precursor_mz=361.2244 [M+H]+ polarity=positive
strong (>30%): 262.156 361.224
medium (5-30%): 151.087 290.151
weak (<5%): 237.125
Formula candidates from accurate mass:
C19H28N4O3 (+2.7 ppm), C17H30F2N4S (+3.3 ppm), C19H36O2S2 (+4.0 ppm), C17H25FN8 (-4.2 ppm); 28 CHNOPSFCl formulas within 10 ppm
What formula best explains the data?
C19H28N4O3
Product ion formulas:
290.151 C15H20N3O3+, 262.156 C14H20N3O2+, 151.087 C8H11N2O+
Annotated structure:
C(=O)(C1CC2OCCC2N1C(=O)c1cc(C(C)C)nn1C)N1CCCC1
Instrument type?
Bruker timsTOF Pro 2
CE:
20 eV
